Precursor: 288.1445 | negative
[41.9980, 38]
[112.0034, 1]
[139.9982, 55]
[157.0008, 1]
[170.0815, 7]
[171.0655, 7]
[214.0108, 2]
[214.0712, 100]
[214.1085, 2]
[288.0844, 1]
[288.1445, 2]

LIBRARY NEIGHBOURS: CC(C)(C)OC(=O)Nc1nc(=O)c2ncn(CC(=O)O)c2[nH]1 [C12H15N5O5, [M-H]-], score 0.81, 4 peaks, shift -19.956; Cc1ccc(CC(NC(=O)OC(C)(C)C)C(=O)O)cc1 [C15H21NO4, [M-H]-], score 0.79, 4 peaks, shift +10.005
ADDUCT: [M-H]-
NEUTRAL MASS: 289.1525
FORMULA: C13H23NO6
DIAGNOSTIC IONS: 41.9980 = cyanate
CLASS: Carboxylic acids and derivatives
GROUPS: carboxylic acid; ester; carbamate
NAME: Boc-d-asp-otbu
SMILES: CC(C)(C)OC(=O)NC(CC(=O)O)C(=O)OC(C)(C)C
INSTRUMENT: Orbitrap ID-X
COLLISION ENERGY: NCE 15
